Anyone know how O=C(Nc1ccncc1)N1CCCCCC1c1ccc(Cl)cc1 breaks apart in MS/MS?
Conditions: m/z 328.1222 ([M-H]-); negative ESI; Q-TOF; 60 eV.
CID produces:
dominant (above 30% of base peak): m/z 93.046 [C5H5N2-] 111.000 [C6H4Cl-]
intermediate (5-30%): m/z 119.025 [C6H3N2O-] 78.035 [C5H4N-]
minor (below 5%): m/z 126.011
